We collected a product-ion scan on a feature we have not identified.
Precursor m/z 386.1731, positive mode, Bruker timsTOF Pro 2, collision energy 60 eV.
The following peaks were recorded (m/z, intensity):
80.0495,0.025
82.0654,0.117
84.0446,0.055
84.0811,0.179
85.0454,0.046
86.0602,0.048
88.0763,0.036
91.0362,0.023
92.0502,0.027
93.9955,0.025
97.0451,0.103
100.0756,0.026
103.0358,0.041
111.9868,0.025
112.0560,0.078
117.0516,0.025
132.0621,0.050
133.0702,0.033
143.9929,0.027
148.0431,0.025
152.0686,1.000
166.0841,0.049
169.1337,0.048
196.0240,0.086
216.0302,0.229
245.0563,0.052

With [M+H]+ as the ion type, we get M = 386.1731 - 1.0073 = 385.1658.
Accurate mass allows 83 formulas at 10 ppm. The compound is C15H26F3N3O3S (+2.9 ppm, 3 rings plus double bonds).
Given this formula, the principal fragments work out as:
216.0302 C6H9F3NO2S+, loss of C9H18N2O
196.0240 C6H8F2NO2S+, loss of C9H19FN2O
152.0686 C6H9F3N+, loss of C9H18N2O3S
112.0560 C6H7FN+, loss of C9H20F2N2O3S
97.0451 C6H6F+, loss of C9H21F2N3O3S
84.0811 C5H10N+, loss of C10H17F3N2O3S; tetrahydropyridinium (piperidine type)
82.0654 C5H8N+, loss of C10H19F3N2O3S
Putative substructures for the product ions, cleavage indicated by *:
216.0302 *S(=O)(=O)N1CCC(C(F)(F)F)CC1
152.0686 *N1CCC(C(F)(F)F)CC1
Spectrum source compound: N1(S(=O)(=O)N2CCC(N3CCOCC3)CC2)CCC(C(F)(F)F)CC1, C15H26F3N3O3S.
